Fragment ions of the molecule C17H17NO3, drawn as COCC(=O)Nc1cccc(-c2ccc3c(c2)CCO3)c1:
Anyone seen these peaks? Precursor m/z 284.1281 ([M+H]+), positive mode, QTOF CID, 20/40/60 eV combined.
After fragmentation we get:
# BIG PEAKS, 30-100%
224.108 [C15H14NO+]
# MID-SIZE PEAKS, 5-30%
165.070 [C13H9+]; 178.078 [C14H10+]; 180.082 [C13H10N+]; 181.089 [C13H11N+]; 209.084 [C14H11NO+]; 211.099 [C14H13NO+]; 284.128 [C17H18NO3+]
# SMALL PEAKS, 0-5%
152.062 [C12H8+]; 168.082 [C12H10N+]; 179.084 [C14H11+]; 207.084; 210.091 [C14H12NO+]; 252.102 [C16H14NO2+]
Collision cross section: 174.4
